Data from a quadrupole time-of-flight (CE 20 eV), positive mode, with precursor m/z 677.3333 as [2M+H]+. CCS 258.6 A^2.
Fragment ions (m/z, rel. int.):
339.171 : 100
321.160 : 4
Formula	C20H22N2O3
Smiles	CN1C(=O)CC(CNC(=O)c2cccc(CO)c2)C1c1ccccc1
